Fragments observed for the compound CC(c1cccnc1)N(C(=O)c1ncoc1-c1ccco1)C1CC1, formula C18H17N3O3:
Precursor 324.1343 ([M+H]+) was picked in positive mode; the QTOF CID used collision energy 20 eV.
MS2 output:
{106.028, 22}, {106.066, 698}, {162.020, 1000}, {219.077, 464}, {324.137, 37}
Ion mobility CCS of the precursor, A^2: 175.3
